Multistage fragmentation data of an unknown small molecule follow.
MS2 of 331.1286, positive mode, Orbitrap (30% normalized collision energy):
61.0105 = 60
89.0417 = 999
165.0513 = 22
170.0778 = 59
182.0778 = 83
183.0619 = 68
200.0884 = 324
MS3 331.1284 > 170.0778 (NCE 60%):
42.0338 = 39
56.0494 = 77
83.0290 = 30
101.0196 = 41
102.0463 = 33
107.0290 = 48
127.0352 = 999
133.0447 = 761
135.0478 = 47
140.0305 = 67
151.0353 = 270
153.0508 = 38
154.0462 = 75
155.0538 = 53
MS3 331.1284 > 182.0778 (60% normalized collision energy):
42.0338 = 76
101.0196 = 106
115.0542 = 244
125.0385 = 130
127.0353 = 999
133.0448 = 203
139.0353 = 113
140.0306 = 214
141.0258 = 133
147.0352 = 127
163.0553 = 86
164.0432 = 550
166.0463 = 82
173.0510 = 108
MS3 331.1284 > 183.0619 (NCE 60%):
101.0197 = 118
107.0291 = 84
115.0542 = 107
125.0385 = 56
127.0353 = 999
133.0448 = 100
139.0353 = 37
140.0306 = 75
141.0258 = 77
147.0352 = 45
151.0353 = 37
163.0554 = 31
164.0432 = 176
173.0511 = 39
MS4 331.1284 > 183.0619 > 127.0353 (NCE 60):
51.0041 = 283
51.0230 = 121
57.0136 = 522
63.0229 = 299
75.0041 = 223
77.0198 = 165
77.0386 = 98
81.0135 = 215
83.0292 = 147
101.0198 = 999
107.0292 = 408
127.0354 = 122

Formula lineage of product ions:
C15H21F2N2O2S+ -(C6H11NO2S)-> C9H10F2N+
C15H21F2N2O2S+ -(C5H11NO2S)-> C10H10F2N+
C15H21F2N2O2S+ -(C5H12N2OS)-> C10H9F2O+ -(C3H4O)-> C7H5F2+
Question: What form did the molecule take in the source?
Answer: [M+H]+
Question: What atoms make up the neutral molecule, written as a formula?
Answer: C15H20F2N2O2S
Question: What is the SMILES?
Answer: CSCC(C)NC(=O)NC1CCOC1c1ccc(F)c(F)c1
